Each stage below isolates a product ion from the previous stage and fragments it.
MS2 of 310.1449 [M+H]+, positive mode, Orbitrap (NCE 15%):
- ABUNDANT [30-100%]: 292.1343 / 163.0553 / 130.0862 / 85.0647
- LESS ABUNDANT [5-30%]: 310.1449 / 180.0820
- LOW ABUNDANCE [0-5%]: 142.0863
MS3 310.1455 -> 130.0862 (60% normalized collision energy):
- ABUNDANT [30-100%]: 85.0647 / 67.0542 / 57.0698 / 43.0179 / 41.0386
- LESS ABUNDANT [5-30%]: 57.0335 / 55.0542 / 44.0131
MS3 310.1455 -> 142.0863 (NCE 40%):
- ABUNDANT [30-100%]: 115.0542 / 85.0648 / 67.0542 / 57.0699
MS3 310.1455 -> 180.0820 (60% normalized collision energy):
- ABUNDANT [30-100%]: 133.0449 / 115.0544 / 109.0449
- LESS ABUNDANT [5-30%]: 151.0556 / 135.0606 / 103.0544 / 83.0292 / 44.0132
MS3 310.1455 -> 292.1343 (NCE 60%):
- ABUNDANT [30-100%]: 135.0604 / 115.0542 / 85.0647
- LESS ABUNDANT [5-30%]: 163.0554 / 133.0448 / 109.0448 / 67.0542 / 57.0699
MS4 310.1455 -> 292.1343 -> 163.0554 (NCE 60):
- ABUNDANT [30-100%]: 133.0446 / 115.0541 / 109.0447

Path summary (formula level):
C16H21FNO4+ -(C10H9FO2)-> C6H12NO2+
C16H21FNO4+ -(C9H9FO2)-> C7H12NO2+
C16H21FNO4+ -(C6H10O3)-> C10H11FNO+
C16H21FNO4+ -(H2O)-> C16H19FNO3+ -(C6H11NO2)-> C10H8FO+
Question: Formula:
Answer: C16H20FNO4
Question: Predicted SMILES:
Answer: O=C(O)C(CNC(=O)C1CCCCO1)Cc1cccc(F)c1
Question: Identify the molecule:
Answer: 2-[(3-fluorophenyl)methyl]-3-[(oxan-2-yl)formamido]propanoic acid
